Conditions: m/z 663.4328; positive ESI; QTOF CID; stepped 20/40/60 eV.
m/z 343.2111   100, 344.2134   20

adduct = [2M+Na]+
formula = C17H28N4O2
rdbe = 6
